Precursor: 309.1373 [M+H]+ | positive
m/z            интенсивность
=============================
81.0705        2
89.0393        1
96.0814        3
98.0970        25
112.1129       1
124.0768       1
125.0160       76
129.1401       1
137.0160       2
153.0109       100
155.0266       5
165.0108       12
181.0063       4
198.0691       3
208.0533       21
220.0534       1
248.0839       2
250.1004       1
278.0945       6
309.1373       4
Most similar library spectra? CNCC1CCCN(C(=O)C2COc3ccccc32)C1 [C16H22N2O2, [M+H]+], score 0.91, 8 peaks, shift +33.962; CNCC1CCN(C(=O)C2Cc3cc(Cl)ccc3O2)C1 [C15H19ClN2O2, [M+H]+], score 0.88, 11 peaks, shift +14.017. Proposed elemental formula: C16H21ClN2O2. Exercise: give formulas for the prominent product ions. 208.0533 C11H11ClNO+, 165.0108 C9H6ClO+, 153.0109 C8H6ClO+, 125.0160 C7H6Cl+, 98.0970 C6H12N+. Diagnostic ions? 125.0160 = chlorobenzyl. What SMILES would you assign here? C1(CNC)CCCN(C(=O)C2Cc3cc(Cl)ccc3O2)C1. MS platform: Bruker timsTOF Pro 2. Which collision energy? 40 eV. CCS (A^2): 176.0.
